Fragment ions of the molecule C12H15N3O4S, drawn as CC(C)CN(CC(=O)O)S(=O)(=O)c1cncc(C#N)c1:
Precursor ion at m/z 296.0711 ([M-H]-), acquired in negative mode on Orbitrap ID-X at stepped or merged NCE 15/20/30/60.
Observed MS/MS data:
#ProductMz,Relative,label
103.030,100,C6H3N2-
166.991,93,C6H3N2O2S-
296.071,24,C12H14N3O4S-
252.081,13,C11H14N3O2S-
76.019,12,C5H2N-
64.970,10,HO2S-
238.065,4,C10H12N3O2S-
188.119,4,
147.019,3,
50.003,2,
